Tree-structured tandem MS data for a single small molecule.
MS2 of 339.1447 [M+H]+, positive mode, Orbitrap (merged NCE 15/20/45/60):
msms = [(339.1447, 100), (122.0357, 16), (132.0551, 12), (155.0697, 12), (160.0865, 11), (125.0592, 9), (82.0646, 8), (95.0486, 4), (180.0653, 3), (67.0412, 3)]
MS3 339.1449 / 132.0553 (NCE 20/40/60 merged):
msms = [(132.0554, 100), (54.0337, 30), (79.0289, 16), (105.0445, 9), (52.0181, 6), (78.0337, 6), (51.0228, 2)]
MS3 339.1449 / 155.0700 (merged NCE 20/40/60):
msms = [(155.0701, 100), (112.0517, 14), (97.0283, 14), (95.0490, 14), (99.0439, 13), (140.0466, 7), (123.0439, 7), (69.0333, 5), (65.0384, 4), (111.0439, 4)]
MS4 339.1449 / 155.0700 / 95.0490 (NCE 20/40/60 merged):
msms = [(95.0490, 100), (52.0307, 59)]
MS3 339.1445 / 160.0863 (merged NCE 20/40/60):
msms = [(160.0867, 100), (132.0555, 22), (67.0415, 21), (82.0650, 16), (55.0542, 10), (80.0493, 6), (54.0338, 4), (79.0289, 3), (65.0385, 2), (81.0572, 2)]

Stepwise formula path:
C18H19N4O3+, minus C11H13NO3 gives C7H6N3+
C18H19N4O3+, minus C9H9NO3 gives C9H10N3+
Question: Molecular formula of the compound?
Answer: C18H18N4O3
Question: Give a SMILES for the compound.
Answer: COc1cc(NC(=O)c2ccc3nc(C4CC4)cn3n2)cc(OC)c1
Question: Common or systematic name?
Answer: 2-cyclopropyl-N-(3,5-dimethoxyphenyl)imidazo[1,2-b]pyridazine-6-carboxamide
